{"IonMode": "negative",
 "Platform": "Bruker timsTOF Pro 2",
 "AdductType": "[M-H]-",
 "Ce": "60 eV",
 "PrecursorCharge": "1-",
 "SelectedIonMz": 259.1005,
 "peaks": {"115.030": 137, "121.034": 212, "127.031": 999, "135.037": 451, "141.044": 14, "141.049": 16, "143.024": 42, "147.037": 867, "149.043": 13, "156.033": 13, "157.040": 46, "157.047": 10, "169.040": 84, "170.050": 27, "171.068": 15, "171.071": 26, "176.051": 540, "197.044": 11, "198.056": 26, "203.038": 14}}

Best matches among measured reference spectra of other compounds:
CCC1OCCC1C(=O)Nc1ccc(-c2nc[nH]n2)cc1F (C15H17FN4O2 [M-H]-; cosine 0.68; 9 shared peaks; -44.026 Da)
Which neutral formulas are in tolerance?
C13H13FN4O (+1.7 ppm), C10H14F2N4O2 (-2.7 ppm), C13H16N4S (-6.9 ppm); 19 CHNOPSFCl formulas within 10 ppm
Proposed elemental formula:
C13H13FN4O
Assign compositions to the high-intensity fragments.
147.037 C8H4FN2-; 121.034 C7H4FN-
Canonical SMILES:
O=C(CC1CC1)Nc1ccc(-c2nc[nH]n2)cc1F
